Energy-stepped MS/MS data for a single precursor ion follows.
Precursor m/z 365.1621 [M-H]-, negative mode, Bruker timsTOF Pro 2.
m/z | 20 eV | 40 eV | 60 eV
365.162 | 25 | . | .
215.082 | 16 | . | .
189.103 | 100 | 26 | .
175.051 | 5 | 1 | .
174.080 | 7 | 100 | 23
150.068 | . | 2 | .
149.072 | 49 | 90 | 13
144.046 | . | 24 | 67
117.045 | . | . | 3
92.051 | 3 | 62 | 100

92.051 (C6H6N-) becomes the base peak at high energy, while 189.103 (C11H13N2O-) holds that role at low energy.
Formula	C20H22N4O3
Smiles	O=C(NCCc1c[nH]c2ccc(OC)cc12)Nc1ccc(C(=O)NC)cc1
